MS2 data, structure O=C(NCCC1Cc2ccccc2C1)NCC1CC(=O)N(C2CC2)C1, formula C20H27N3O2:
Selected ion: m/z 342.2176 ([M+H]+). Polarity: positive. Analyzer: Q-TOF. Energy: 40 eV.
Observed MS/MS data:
<pre>
(70.0654,3) C4H8N+
(72.0810,100) C4H10N+
(84.0448,3) C4H6NO+
(91.0539,5) C7H7+
(96.0449,3) C5H6NO+
(98.0603,25) C5H8NO+
(105.0709,3) C8H9+
(110.0967,3) C7H12N+
(117.0705,21) C9H9+
(126.0923,4) C7H12NO+
(130.0777,4) C10H10+
(138.0916,8) C8H12NO+
(143.0859,6) C11H11+
(145.1021,60) C11H13+
(155.1187,13) C8H15N2O+
(181.0981,8) C9H13N2O2+
</pre>
